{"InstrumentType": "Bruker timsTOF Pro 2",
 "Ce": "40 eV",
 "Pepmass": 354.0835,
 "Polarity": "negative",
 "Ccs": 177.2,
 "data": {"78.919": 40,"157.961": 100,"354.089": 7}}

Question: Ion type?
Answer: [M-H]-
Question: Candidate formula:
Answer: C15H22BrN3O2
Question: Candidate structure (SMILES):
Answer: Cn1cc(Br)cc1C(=O)NC1CCCC1N1CCC(O)C1
